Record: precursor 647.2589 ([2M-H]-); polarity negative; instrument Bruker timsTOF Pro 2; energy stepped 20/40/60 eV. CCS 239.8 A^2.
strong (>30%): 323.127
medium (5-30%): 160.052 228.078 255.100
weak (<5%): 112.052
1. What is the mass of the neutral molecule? 324.1335
2. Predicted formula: C16H16N6O2
3. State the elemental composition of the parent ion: C32H31N12O4-
4. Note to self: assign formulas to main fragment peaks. 323.127 C16H15N6O2-, 255.100 C12H11N6O-, 228.078 C12H10N3O2-, 160.052 C8H6N3O-
5. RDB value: 12
6. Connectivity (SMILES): Cc1nc(CNC(=O)c2cccc(-c3noc(C4CC4)n3)c2)n[nH]1
